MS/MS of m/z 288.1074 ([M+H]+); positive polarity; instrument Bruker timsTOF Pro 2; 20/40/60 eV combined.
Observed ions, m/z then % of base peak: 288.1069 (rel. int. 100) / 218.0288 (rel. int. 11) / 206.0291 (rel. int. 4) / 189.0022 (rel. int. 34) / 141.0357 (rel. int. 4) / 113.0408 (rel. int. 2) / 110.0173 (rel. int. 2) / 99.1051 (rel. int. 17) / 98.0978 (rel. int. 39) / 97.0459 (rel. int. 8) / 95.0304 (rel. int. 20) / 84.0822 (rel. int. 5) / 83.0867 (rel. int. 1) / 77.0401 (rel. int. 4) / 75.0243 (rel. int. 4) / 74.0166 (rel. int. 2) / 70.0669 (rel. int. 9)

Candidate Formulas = C13H18FNO3S (+3.4 ppm), C10H17ClF3N3O (-3.8 ppm), C10H23Cl2N3S (+4.0 ppm), C9H17N7S2 (+5.0 ppm), C7H19Cl2N7O (-9.4 ppm); 29 CHNOPSFCl formulas within 10 ppm
Formula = C13H18FNO3S
Rdbe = 5
Name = 1-(5-fluoro-2-methoxybenzenesulfonyl)azepane
Smiles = COc1ccc(F)cc1S(=O)(=O)N1CCCCCC1
